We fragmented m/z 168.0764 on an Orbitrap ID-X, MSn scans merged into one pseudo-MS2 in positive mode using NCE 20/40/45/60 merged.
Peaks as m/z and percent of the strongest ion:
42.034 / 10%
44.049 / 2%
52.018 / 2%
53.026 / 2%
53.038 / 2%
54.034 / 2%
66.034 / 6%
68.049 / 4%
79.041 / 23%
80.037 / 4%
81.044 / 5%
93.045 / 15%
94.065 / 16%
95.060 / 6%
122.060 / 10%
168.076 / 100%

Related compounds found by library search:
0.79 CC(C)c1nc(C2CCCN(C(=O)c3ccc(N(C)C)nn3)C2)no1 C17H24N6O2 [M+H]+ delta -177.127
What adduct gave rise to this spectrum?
[M+H]+
What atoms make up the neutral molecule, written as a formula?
C7H9N3O2
Resolved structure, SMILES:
CN(C)c1ccc(C(=O)O)nn1
